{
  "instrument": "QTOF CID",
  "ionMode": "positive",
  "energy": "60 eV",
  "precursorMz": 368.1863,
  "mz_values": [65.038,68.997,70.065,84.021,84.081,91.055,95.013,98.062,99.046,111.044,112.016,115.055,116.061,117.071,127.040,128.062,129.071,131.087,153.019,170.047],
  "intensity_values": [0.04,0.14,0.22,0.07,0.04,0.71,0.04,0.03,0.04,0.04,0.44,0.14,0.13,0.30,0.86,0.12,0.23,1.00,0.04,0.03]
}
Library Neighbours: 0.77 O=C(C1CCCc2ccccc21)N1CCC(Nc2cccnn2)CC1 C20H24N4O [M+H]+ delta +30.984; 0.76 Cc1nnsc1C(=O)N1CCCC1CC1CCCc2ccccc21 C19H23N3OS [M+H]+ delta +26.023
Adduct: [M+H]+
Formula: C22H25NO4
Fragments: 131.087 C10H11+, 129.071 C10H9+, 127.040 C6H7O3+, 117.071 C9H9+, 116.061 C9H8+, 115.055 C9H7+, 91.055 C7H7+, 70.065 C4H8N+
Groups: amide, methoxy, benzene ring, pyrrolidine
Smiles: COc1coc(C(=O)N2CCCC2CC2CCCc3ccccc32)cc1=O
